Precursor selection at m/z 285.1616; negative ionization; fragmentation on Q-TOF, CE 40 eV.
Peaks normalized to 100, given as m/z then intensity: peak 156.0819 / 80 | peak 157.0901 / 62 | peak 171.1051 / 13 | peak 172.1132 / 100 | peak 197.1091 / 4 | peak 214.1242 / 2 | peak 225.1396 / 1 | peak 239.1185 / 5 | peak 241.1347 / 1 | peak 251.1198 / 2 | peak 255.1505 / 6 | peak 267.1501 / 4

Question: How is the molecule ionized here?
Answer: [M-H]-
Question: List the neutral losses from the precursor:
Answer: H2O (water) to 267.1501, CH2O (formaldehyde) to 255.1505, C4H8O2 (C4H8O2) to 197.1091
Question: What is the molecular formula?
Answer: C17H22N2O2
Question: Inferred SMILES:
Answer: c1(C(=O)NC(C=C)CO)cc2cc(C(C)(C)C)ccc2[nH]1
Question: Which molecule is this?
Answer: 5-tert-butyl-N-[(2R)-1-hydroxybut-3-en-2-yl]-1H-indole-2-carboxamide
